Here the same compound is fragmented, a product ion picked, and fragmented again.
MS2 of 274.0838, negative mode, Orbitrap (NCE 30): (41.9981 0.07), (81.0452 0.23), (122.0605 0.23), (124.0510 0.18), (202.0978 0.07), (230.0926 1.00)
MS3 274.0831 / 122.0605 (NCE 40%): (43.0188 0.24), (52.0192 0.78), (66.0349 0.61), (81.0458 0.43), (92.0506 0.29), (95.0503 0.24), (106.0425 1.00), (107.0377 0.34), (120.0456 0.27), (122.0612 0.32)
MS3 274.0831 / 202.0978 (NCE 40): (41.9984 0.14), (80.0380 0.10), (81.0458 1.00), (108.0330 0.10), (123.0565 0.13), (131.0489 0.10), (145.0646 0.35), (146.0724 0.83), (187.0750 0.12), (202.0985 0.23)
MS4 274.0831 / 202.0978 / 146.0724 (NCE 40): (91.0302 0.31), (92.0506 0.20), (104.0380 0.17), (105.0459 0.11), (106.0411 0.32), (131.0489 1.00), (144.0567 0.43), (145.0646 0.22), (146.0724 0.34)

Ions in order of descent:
C13H12N3O4-, minus C6H4N2O3 gives C7H8NO-
C13H12N3O4-, minus C2O3 gives C11H12N3O-, minus C3H4O gives C8H8N3-
- What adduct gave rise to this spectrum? [M-H]-
- Which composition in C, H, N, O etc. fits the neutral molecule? C13H13N3O4
- What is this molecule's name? 5-(2-methyl-1H-imidazole-4-carbonyl)-4H,5H,6H,7H-furo[3,2-c]pyridine-4-carboxylic acid
- SMILES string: Cc1ncc(C(=O)N2CCc3occc3C2C(=O)O)[nH]1
